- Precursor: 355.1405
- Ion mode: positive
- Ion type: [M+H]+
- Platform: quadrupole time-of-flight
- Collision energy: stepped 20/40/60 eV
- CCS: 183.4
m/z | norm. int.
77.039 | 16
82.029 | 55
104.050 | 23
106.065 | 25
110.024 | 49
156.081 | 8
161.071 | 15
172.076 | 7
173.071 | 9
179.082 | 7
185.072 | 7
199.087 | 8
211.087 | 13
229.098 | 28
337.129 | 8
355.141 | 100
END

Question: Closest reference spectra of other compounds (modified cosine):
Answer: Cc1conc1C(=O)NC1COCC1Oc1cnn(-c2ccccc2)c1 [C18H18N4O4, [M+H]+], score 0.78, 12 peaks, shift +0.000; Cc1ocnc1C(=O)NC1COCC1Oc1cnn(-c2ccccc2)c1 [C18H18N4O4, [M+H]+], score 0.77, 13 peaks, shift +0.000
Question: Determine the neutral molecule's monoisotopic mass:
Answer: 354.1328
Question: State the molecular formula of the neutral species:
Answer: C18H18N4O4
Question: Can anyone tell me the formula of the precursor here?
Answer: C18H19N4O4+
Question: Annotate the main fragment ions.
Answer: 229.098 C13H13N2O2+, 110.024 C5H4NO2+, 82.029 C4H4NO+
Question: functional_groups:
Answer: amide, benzene ring, pyrazole
Question: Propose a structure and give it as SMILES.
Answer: Cc1nocc1C(=O)NC1COCC1Oc1cnn(-c2ccccc2)c1
